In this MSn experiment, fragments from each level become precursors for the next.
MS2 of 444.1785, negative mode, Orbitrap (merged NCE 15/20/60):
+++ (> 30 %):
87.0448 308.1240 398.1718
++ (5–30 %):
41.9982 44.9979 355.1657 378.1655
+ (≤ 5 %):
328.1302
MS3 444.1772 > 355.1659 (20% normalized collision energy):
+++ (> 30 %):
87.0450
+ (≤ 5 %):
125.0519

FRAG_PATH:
C19H27FN3O8- -(C2H3NO3)-> C17H24FN2O5-
ADDUCT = [M+HCOO]-
FORMULA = C18H26FN3O6
SMILES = CC(C)C(=O)OCC1OC(n2ccc(N)nc2=O)C(C)(F)C1OC(=O)C(C)C
NAME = Mericitabine
